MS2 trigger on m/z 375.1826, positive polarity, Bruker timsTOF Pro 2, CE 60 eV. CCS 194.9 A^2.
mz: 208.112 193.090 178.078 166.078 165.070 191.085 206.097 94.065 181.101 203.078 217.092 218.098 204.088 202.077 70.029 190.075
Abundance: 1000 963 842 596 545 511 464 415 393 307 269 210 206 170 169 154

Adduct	[M+H]+
Neutral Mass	374.1743
Formula	C22H22N4O2
Name	2-[1-(oxolan-3-yl)-1H-1,2,3-triazole-4-carbonyl]-7-phenyl-1,2,3,4-tetrahydroisoquinoline
Smiles	O=C(c1cn(C2CCOC2)nn1)N1CCc2ccc(-c3ccccc3)cc2C1
